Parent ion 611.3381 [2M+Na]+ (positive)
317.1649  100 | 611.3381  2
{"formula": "C16H23FN2O2", "rdbe": "6", "instrument": "Bruker timsTOF Pro 2", "collision_energy": "20 eV", "ccs": "232.3"}
